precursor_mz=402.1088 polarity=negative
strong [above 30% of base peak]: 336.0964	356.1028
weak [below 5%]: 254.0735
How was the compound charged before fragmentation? [M+HCOO]-. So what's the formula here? C16H15F4N3O2. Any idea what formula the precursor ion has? C17H16F4N3O4-. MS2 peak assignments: 356.1028 C16H14F4N3O2-; 336.0964 C16H13F3N3O2-. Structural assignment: CC(=O)NC1CCC(C(F)(F)F)N(C(=O)c2ccc(F)c(C#N)c2)C1. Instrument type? Bruker timsTOF Pro 2. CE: 20 eV. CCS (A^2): 181.6.
